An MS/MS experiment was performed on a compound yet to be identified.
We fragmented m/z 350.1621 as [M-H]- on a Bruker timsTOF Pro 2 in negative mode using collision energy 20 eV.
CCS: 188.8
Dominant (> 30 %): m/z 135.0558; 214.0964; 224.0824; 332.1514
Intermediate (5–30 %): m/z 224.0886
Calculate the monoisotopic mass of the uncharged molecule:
351.1695
Q: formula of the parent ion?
C19H20N5O2-
What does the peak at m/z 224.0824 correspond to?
C13H10N3O-
What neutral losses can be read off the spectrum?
H2O (water) to 332.1514
Chemical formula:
C19H21N5O2
SMILES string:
Cc1c(C(=O)NC2CC(O)C2n2cccn2)cnn1Cc1ccccc1
Name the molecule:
1-benzyl-N-[(1S,2R,3R)-3-hydroxy-2-(1H-pyrazol-1-yl)cyclobutyl]-5-methyl-1H-pyrazole-4-carboxamide
